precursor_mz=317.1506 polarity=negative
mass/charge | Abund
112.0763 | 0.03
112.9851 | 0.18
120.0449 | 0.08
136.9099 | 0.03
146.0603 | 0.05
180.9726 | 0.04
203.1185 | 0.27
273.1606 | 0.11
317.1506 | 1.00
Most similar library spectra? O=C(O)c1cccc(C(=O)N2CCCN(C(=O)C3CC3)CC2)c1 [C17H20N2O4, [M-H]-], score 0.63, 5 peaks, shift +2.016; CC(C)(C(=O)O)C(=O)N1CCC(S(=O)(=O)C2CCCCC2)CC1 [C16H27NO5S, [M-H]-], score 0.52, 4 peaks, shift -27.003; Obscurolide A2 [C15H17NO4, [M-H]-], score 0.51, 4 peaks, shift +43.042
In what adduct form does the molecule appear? [M-H]-
MONOISOTOPIC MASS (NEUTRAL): 318.1580
Which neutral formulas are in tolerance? C17H22N2O4 (-0.3 ppm), C13H26F3O3P (+2.2 ppm), C12H23ClN6O2 (+2.4 ppm), C12H22F4N2O3 (+3.8 ppm), C10H19FN8O3 (+4.6 ppm); 17 CHNOPSFCl formulas within 5 ppm
What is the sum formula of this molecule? C17H22N2O4
Neutral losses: CO2 (carbon dioxide) to 273.1606
Give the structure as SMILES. CC(C)C(=O)N1CCCN(C(=O)c2cccc(C(=O)O)c2)CC1
MS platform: Orbitrap ID-X
Collision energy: NCE 20%
